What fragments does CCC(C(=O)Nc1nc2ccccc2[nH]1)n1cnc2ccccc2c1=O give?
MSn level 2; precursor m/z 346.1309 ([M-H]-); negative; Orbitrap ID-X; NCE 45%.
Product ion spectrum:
145.040 100 C8H5N2O-
132.056 63 C7H6N3-
158.035 35 C8H4N3O-
200.082 12 C11H10N3O-
